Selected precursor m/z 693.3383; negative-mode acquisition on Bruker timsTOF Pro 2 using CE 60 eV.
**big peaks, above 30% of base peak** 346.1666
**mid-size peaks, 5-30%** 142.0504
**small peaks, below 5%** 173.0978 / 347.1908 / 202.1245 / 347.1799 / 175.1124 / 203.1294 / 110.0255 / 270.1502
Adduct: [2M-H]-
Formula: C19H25NO5
Smiles: c1(C)ccc(OC)c(C2(CNC(=O)C3CC3C(=O)O)CCOCC2)c1
